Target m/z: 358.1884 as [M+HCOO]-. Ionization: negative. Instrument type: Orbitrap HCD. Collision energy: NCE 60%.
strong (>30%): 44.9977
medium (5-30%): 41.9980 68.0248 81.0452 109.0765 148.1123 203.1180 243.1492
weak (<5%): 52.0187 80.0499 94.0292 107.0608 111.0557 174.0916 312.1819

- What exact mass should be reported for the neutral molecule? 313.1903
- Give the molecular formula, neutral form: C17H23N5O
- For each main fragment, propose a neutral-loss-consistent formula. 109.0765 C6H9N2-, 68.0248 C2H2N3-, 41.9980 CNO-
- Any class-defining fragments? 41.9980 = cyanate
- Please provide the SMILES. O=C(Nc1ccc(C(C)(C)C)cc1)N1CC(Cn2ccnn2)C1
